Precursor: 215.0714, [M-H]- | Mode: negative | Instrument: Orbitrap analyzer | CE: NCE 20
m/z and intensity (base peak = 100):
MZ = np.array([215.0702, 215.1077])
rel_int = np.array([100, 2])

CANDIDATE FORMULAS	C13H12O3 (+0.1 ppm), C11H14F2S (+1.2 ppm), C5H14ClFN4O2 (-1.2 ppm), C6H12N6OS (-3.0 ppm), C8H13ClN4O (+4.1 ppm); 7 CHNOPSFCl formulas within 5 ppm
FORMULA	C13H12O3
